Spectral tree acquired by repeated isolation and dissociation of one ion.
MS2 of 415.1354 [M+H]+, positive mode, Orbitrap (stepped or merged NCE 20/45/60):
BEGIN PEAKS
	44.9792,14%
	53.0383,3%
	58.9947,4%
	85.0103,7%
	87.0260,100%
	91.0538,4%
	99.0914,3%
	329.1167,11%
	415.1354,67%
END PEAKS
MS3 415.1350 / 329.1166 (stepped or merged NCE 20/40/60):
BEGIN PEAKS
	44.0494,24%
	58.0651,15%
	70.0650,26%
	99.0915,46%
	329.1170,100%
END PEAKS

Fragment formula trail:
C18H27N2O5S2+, minus C4H6S gives C14H21N2O5S+
Question: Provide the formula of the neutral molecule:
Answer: C18H26N2O5S2
Question: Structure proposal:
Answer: C1CC(N2CCCN(S(=O)(=O)c3cc(C(=O)OC)ccc3OC)CC2)CS1
